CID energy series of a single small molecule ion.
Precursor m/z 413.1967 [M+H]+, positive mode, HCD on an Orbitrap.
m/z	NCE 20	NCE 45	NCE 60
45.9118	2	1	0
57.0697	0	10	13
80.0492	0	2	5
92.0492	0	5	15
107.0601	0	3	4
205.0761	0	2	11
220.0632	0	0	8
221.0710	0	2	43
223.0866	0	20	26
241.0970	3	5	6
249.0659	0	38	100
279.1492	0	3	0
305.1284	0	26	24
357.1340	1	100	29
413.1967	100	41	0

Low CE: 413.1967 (C25H25N4O2+) most intense. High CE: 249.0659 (C15H9N2O2+) most intense.
Fragments	357.1340 C21H17N4O2+; 305.1284 C19H17N2O2+; 249.0659 C15H9N2O2+; 223.0866 C14H11N2O+; 221.0710 C14H9N2O+; 205.0761 C14H9N2+; 92.0492 C6H6N+; 57.0697 C4H9+
Formula	C25H24N4O2
Smiles	c1cccc2c1nc(-c1ccc(C(=O)NCc3ccncc3)cc1)c(=O)n2CC(C)C
Name	4-[4-(2-METHYLPROPYL)-3-OXO-3,4-DIHYDROQUINOXALIN-2-YL]-N-[(PYRIDIN-4-YL)METHYL]BENZAMIDE
